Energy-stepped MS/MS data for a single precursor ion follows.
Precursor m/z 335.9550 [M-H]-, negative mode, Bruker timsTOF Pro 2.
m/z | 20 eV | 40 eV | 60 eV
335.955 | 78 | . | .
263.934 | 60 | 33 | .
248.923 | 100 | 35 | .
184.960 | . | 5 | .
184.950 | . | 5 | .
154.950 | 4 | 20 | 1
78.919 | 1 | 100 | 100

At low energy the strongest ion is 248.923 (C7H6BrO3S-), but at high energy 78.919 (Br-) outgrows it.
Label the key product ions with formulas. 263.934 C7H7BrNO3S-; 248.923 C7H6BrO3S-; 154.950 C6H4Br-; 78.919 Br-
Identify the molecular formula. C10H12BrNO5S
Known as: (2R)-2-(3-bromo-4-methoxybenzenesulfonamido)propanoic acid
Enter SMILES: COc1ccc(S(=O)(=O)NC(C)C(=O)O)cc1Br
